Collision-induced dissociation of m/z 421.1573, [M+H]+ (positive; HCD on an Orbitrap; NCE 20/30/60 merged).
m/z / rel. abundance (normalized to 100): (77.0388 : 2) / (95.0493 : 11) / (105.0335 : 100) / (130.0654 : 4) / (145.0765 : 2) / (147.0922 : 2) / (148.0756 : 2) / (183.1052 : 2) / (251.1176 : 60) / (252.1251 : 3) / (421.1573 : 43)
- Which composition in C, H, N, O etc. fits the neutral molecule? C24H24N2O3S
- Best-matching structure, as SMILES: O=C(c1ccccc1)N1CCCc2cc(NS(=O)(=O)c3cc(C)ccc3C)ccc21
